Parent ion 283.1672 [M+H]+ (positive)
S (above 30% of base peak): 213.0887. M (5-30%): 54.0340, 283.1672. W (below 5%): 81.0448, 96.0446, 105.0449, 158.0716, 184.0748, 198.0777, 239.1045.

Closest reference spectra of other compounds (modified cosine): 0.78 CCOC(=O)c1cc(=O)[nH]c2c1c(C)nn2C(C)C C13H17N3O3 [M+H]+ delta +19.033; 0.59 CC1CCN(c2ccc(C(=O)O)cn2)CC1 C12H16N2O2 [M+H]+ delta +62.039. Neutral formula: C15H18N6. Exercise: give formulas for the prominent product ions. 213.0887 C10H9N6+; 198.0777 C10H8N5+; 54.0340 C3H4N+. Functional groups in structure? pyridine. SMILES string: CCC(CC)Nc1ccc2nnc(-c3ccccn3)n2n1. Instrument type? Orbitrap ID-X. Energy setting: 45% (normalized).
